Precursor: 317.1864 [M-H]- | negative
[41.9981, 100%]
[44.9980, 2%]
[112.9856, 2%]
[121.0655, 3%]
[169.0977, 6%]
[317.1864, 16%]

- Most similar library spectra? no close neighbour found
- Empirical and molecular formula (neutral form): C18H26N2O3
- Formula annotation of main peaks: 169.0977 C8H13N2O2-; 121.0655 C8H9O-; 41.9981 CNO-
- Molecular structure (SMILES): Cc1cc(CCNC(=O)N2CCC3(CCOC3)C2)cc(C)c1O
- Instrument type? Orbitrap ID-X
- Collision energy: 45% (normalized)
